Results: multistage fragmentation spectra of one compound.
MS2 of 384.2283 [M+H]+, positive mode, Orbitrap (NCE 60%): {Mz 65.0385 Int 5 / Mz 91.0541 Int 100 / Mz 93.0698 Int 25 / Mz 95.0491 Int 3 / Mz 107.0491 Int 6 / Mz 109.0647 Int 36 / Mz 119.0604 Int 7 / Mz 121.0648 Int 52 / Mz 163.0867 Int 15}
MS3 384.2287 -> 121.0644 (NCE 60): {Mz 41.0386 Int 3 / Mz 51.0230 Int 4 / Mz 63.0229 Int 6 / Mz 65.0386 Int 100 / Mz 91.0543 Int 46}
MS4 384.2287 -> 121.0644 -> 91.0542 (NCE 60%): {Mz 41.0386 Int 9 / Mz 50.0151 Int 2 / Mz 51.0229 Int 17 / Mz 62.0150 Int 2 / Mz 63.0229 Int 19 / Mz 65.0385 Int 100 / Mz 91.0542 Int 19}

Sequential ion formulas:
C22H30N3O3+ -(C14H21N3O2)-> C8H9O+ -(CH2O)-> C7H7+
{"formula": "C22H29N3O3", "smiles": "COc1ccccc1CN(CC1CCCO1)C(=O)c1c2c(nn1C)CCCC2"}
